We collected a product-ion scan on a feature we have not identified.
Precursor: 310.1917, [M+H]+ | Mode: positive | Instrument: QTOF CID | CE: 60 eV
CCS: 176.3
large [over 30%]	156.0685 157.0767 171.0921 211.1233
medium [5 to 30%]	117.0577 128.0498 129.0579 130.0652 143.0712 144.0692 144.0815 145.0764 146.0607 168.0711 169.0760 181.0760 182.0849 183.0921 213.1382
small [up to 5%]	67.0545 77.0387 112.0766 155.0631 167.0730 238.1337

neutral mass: 309.1841
precursor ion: C19H24N3O+
fragments: 211.1233 C14H15N2+, 183.0921 C12H11N2+, 171.0921 C11H11N2+, 157.0767 C10H9N2+, 156.0685 C10H8N2+
formula: C19H23N3O
rdbe: 10
groups: amide; aniline nitrogen; benzene ring; pyridine; piperidine
smiles: O=C(NCC1CC1)C1CCCN(c2ccnc3ccccc23)C1
